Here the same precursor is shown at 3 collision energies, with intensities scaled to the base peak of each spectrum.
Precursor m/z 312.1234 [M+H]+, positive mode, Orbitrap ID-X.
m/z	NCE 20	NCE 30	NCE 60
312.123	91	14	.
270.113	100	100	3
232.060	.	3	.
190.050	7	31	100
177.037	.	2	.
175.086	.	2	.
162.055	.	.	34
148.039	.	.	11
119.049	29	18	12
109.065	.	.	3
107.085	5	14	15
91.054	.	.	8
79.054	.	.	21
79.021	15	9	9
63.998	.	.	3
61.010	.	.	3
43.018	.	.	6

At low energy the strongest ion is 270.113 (C16H16NO3+), but at high energy 190.050 (C10H8NO3+) outgrows it.
Fragments: 270.113 C16H16NO3+; 190.050 C10H8NO3+; 162.055 C9H8NO2+; 148.039 C8H6NO2+; 119.049 C8H7O+; 107.085 C8H11+; 79.054 C6H7+
Formula: C18H17NO4
Smiles: CC(=O)Oc1ccc(N2C(=O)C3C4C=CC(CC4)C3C2=O)cc1
